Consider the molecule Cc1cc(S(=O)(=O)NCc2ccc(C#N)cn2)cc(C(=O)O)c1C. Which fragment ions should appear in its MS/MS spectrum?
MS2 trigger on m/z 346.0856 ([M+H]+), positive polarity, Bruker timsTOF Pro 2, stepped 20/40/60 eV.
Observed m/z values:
"m/z","相対強度","帰属"
"77.0389","29","C6H5+"
"91.0545","30","C7H7+"
"93.0705","21","C7H9+"
"103.0549","4","C8H7+"
"105.0451","5","C6H5N2+"
"117.0459","5","C7H5N2+"
"121.0652","14","C8H9O+"
"132.0562","15","C7H6N3+"
"149.0603","90","C9H9O2+"
"167.0707","3",""
"177.0666","10",""
"194.0275","6","C9H8NO2S+"
"196.0181","3",""
"213.0216","28","C9H9O4S+"
"262.0967","3",""
"328.0751","100","C16H14N3O3S+"
"346.0857","72","C16H16N3O4S+"
CCS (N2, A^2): 187.6
